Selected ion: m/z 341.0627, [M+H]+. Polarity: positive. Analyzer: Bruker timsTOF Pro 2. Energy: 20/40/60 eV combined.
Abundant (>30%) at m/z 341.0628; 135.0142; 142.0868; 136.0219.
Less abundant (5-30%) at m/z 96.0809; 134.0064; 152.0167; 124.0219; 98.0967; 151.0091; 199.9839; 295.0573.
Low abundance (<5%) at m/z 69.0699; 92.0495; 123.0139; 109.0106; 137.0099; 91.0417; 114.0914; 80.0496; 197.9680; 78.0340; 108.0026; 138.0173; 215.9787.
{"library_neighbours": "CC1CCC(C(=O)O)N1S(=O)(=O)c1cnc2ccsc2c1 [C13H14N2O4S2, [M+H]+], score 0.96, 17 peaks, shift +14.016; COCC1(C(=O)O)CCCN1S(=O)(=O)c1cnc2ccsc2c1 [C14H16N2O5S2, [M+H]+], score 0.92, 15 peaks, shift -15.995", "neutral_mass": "340.0551", "formula": "C14H16N2O4S2", "fragments": "295.0573 C13H15N2O2S2+; 199.9839 C7H6NO2S2+; 142.0868 C7H12NO2+; 136.0219 C7H6NS+; 135.0142 C7H5NS+; 134.0064 C7H4NS+; 98.0967 C6H12N+; 96.0809 C6H10N+", "smiles": "CC1CCCN(S(=O)(=O)c2cnc3ccsc3c2)C1C(=O)O"}
